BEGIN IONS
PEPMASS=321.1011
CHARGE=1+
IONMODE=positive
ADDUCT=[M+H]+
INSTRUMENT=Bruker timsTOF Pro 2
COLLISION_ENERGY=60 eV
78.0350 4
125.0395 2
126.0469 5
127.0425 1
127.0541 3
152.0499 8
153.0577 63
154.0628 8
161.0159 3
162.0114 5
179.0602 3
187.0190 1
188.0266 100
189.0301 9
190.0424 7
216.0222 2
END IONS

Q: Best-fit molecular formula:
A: C16H17ClN2O3
Q: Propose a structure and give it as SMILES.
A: CC(CO)(CO)NC(=O)c1cc(-c2ccccn2)ccc1Cl
